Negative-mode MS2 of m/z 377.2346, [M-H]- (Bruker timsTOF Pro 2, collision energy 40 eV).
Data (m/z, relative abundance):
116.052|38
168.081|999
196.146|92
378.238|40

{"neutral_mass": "378.2420", "formula": "C23H30N4O", "fragments": "196.146 C10H18N3O-, 168.081 C12H10N-, 116.052 C8H6N-", "groups": "amide, tertiary amine, benzene ring, indole, piperidine", "smiles": "O=C(CN1CC=C(c2c[nH]c3ccccc23)CC1)NC1CCN(C2CC2)CC1", "name": "N-(1-cyclopropylpiperidin-4-yl)-2-[4-(1H-indol-3-yl)-1,2,3,6-tetrahydropyridin-1-yl]acetamide"}
